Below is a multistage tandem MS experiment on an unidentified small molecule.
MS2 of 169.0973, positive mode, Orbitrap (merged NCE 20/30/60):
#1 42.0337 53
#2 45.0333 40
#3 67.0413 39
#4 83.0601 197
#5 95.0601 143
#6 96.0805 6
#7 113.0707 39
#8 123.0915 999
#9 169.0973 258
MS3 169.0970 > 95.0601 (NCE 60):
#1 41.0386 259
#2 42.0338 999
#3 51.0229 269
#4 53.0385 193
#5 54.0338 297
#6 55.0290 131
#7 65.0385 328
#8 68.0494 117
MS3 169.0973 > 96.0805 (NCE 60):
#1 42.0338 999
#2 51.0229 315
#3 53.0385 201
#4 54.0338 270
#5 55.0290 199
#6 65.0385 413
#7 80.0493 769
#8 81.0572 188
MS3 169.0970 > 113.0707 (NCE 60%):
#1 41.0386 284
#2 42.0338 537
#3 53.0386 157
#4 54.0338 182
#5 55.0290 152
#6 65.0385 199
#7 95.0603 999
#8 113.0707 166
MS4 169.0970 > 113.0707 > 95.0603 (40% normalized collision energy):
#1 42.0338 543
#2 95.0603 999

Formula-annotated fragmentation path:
C8H13N2O2+ -(C3H6O2)-> C5H7N2+
C8H13N2O2+ -(C3H4O)-> C5H9N2O+ -(H2O)-> C5H7N2+
adduct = [M+H]+
formula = C8H12N2O2
smiles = CCC(C(=O)O)n1ccc(C)n1
